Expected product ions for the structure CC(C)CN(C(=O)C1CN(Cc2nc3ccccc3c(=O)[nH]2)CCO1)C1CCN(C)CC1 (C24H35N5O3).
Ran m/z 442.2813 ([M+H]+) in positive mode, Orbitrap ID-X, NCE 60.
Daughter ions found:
mz;RelativeIntensity %;assignment
42.034;3;C2H4N+
44.049;5;C2H6N+
55.054;28;C4H7+
70.065;34;C4H8N+
96.080;20;C6H10N+
98.060;6;C5H8NO+
98.096;100;C6H12N+
